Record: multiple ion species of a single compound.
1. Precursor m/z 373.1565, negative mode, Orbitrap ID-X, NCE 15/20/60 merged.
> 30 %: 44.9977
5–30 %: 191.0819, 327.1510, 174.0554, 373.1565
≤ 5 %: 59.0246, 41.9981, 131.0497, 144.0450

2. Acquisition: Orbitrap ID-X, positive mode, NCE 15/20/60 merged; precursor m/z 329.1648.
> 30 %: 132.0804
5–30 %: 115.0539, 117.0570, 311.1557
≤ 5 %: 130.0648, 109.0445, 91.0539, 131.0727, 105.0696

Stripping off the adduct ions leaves 328.1583 from 373.1565 as [M+HCOO]-; 328.1575 from 329.1648 as [M+H]+.
Molecular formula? C19H21FN2O2
Assign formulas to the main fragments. from the [M+H]+ precursor, 311.1557 C19H20FN2O+; 132.0804 C9H10N+; 130.0648 C9H8N+; 117.0570 C8H7N+; 115.0539 C9H7+
Structure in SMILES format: CC(Cc1ccccc1F)NC(=O)NC1Cc2ccccc2C1O
